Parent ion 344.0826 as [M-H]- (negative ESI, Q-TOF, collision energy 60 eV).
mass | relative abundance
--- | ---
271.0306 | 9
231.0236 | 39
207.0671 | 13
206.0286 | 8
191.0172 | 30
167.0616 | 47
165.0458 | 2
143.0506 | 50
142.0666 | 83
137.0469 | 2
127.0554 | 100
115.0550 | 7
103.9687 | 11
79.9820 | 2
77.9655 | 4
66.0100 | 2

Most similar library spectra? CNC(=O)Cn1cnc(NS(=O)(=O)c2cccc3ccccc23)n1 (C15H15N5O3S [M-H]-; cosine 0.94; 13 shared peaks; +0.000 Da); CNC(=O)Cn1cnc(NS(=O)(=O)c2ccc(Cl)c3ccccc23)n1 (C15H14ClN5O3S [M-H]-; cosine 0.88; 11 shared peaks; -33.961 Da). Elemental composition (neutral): C15H15N5O3S. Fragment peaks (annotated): 271.0306 C12H7N4O2S-, 206.0286 C10H8NO2S-, 191.0172 C10H7O2S-, 127.0554 C10H7-, 77.9655 NO2S-. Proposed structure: CNC(=O)Cn1cnc(NS(=O)(=O)c2ccc3ccccc3c2)n1.
